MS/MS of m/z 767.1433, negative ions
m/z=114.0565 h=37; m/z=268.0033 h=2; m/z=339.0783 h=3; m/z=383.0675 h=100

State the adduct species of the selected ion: [2M-H]-
Mass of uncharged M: 384.0755
Which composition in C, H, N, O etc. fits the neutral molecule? C17H15F3N2O3S
Fragmentation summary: 114.0565 C5H8NO2-
Proposed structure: c1(C(F)(F)F)cccc(-c2nc(CC(=O)N3CCCC3C(=O)O)cs2)c1
Which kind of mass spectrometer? Bruker timsTOF Pro 2
Energy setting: stepped 20/40/60 eV
Collision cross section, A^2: 251.0
